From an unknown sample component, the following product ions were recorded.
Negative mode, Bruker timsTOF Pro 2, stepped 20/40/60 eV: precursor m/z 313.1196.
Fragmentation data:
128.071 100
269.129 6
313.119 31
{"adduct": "[M-H]-", "formula": "C17H18N2O4", "smiles": "CC1(C(=O)O)CCN(C(=O)Cc2coc(-c3ccccc3)n2)C1"}
